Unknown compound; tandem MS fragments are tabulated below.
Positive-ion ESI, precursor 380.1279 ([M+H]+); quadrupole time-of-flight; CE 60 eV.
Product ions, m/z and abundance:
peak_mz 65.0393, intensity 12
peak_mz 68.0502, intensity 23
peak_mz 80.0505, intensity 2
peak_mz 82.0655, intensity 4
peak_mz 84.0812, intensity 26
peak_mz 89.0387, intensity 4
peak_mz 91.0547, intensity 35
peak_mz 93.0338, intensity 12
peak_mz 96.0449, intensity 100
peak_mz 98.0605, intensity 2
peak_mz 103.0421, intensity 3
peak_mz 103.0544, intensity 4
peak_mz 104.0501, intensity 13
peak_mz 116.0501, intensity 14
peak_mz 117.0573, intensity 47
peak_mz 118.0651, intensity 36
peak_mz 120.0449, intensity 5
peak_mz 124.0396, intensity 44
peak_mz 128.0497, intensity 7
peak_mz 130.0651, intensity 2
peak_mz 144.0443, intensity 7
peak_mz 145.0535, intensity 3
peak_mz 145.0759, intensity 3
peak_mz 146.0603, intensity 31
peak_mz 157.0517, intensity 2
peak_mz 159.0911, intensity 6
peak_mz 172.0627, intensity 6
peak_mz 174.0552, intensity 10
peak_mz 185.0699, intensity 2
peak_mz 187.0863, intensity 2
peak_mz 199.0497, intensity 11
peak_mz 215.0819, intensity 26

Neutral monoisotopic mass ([M+H]+): 380.1279 - 1.0073 = 379.1206 Da
A 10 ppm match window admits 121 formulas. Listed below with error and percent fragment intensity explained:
C15H15F2N7O3 +0.5 ppm, 100%
C17H21N3O5S +1.1 ppm, 100%
C20H18ClN5O +1.7 ppm, 100%
C19H18N5O2P +2.1 ppm, 100%
Fragments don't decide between C17H21N3O5S and C15H15F2N7O3 here. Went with C17H21N3O5S (+1.1 ppm, RDBE 9).
Explained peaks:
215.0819 C12H11N2O2+, loss of C5H11NO3S
199.0497 C11H7N2O2+, loss of C6H15NO3S
159.0911 C10H11N2+, loss of C7H11NO5S
124.0396 C6H6NO2+, loss of C11H16N2O3S
104.0501 C7H6N+, loss of C10H16N2O5S
96.0449 C5H6NO+, loss of C12H16N2O4S
84.0812 C5H10N+, loss of C12H12N2O5S; tetrahydropyridinium (piperidine type)
68.0502 C4H6N+, loss of C13H16N2O5S
65.0393 C5H5+, loss of C12H17N3O5S
Matched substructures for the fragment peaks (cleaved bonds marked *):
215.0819 *c1ccc(NC(=O)c2oc(C)nc2C)cc1
124.0396 *C(=O)c1oc(C)nc1C
96.0449 *c1oc(C)nc1C
84.0812 *C1CCCN(*)C1
The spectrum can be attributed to N-{4-[(3-hydroxypiperidin-1-yl)sulfonyl]phenyl}-2,4-dimethyl-1,3-oxazole-5-carboxamide, C17H21N3O5S, Cc1nc(C)c(C(=O)Nc2ccc(S(=O)(=O)N3CCCC(O)C3)cc2)o1.
